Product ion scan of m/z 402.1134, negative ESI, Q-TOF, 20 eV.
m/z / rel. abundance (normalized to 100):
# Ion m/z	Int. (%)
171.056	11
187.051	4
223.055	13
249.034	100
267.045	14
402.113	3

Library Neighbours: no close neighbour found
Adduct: [M-H]-
Candidate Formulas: C19H21N3O5S (+1.2 ppm), C13H27Cl2N5O3S (-1.2 ppm), C12H24ClF2N7S2 (+3.9 ppm); 158 CHNOPSFCl formulas within 10 ppm
Formula: C19H21N3O5S
Smiles: CS(=O)(=O)Cc1nc2ccccc2n1CC(=O)N1CCOCC1c1ccco1
